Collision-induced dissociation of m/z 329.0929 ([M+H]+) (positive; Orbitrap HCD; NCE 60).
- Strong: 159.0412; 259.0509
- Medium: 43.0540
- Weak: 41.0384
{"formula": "C15H15F3N2OS", "smiles": "c1(NC(=O)C(C)C)ncc(Cc2cccc(C(F)(F)F)c2)s1"}
